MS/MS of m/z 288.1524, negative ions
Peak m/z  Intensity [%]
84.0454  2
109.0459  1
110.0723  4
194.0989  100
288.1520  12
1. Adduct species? [M-H]-
2. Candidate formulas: C18H24ClN (-0.2 ppm), C16H20FN3O (+2.2 ppm), C11H23N5O2S (+8.4 ppm); 13 CHNOPSFCl formulas within 10 ppm
3. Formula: C16H20FN3O
4. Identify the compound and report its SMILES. Fc1cccc(CC(C)CC(=O)NCc2nc(C)c[nH]2)c1
5. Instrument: Bruker timsTOF Pro 2
6. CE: 20 eV
7. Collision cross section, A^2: 172.4
